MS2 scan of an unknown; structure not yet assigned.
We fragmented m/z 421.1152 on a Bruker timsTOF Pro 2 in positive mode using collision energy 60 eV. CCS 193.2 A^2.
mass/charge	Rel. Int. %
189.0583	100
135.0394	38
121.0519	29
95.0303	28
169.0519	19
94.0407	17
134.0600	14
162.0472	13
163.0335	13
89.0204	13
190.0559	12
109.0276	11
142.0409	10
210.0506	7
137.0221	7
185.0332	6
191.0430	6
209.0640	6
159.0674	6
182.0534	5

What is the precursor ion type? [M+H]+. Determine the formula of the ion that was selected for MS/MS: C17H13F4N8O+. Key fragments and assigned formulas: 135.0394 C4H3N6+, 109.0276 C4H4F3+, 89.0204 C4H3F2+. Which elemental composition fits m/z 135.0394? C4H3N6+. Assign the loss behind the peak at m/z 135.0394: C13H10F4N2O. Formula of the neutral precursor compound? C17H12F4N8O. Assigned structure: Fc1ccc(-c2noc(C3(C(F)(F)F)CCN(c4nccn5nnnc45)C3)n2)cc1.
